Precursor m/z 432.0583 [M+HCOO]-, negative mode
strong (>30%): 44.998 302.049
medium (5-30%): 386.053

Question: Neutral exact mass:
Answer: 387.0599
Question: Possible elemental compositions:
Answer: C12H19Cl2N3O7 (+0.2 ppm), C11H10F5N5O5 (-0.3 ppm), C19H17NO4S2 (+0.5 ppm); 86 CHNOPSFCl formulas within 5 ppm
Question: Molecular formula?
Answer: C19H17NO4S2
Question: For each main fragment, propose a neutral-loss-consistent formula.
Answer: 386.053 C19H16NO4S2-, 302.049 C15H12NO4S-
Question: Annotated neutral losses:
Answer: CH2O2 (formic acid from the adduct) to 386.053
Question: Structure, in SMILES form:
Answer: O=C(NCC(O)(c1ccsc1)c1cccs1)c1cccc2c1OCCO2
Question: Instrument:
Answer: Orbitrap ID-X
Question: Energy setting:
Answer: 15% (normalized)
